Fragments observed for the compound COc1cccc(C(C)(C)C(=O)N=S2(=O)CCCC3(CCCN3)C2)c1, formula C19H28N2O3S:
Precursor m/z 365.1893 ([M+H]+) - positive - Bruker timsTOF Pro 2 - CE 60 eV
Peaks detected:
[79.0550,9], [80.0503,10], [91.0549,7], [94.0659,20], [96.0815,51], [108.0816,14], [109.0890,8], [110.0970,100], [121.0654,21], [122.0971,37], [142.0690,56], [149.0964,8]
